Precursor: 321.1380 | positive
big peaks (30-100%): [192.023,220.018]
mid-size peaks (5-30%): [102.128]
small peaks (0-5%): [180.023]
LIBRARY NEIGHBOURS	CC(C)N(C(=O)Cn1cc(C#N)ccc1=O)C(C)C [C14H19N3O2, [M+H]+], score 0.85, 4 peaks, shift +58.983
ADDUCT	[M+H]+
FORMULA	C15H20N4O2S
SMILES	c1(=O)nc(SCC(=O)N(C(C)C)C(C)C)nc2ccccn12
INSTRUMENT	Orbitrap ID-X
COLLISION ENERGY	NCE 30%
